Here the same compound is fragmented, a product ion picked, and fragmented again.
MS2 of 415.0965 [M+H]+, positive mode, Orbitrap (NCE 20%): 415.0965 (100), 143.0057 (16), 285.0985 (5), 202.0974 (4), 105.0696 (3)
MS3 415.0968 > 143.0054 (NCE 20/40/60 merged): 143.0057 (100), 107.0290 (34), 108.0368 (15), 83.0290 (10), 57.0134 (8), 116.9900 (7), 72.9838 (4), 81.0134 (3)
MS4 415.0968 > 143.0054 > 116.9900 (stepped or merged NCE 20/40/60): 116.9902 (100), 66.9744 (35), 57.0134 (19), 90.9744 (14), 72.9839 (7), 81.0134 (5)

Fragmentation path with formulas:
C20H17ClFN4O3+ -(C13H12N4O3)-> C7H5ClF+ -(C2H2)-> C5H3ClF+
Q: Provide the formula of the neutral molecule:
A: C20H16ClFN4O3
Q: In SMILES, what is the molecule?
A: CCOc1ccc(-n2ccn3c(=O)n(Cc4c(F)cccc4Cl)nc3c2=O)cc1
